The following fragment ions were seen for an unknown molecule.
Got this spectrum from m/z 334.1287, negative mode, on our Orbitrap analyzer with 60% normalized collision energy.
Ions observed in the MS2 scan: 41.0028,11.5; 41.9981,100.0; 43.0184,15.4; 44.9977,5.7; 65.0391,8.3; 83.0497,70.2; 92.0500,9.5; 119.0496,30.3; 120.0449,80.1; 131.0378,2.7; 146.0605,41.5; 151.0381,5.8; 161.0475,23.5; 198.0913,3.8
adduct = [M+HCOO]-
formula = C16H19NO4
smiles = C1(NC(=O)c2cccc(C(=O)O)c2)CC12CC(OCC)C2
